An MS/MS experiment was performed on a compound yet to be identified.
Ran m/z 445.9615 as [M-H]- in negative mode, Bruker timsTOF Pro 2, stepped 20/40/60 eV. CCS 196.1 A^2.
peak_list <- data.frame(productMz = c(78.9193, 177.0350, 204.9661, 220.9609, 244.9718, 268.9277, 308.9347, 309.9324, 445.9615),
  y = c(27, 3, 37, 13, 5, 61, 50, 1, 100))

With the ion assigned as [M-H]-, the free molecule has mass 445.9615 + 1.0073 = 446.9688.
Elemental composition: C18H11BrFN3O3S, -0.2 ppm, RDBE 14.
Given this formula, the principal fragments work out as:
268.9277 C10H6BrO2S-, loss of C8H4FN3O
204.9661 C10H6Br-, loss of C8H4FN3O3S
78.9193 Br-, loss of C18H10FN3O3S; bromide
Pieces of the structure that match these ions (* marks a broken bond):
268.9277 *S(=O)(=O)c1ccc2cc(Br)ccc2c1
204.9661 *c1ccc2cc(Br)ccc2c1
Answer: C18H11BrFN3O3S, O=S(=O)(Nc1nnc(-c2ccc(F)cc2)o1)c1ccc2cc(Br)ccc2c1
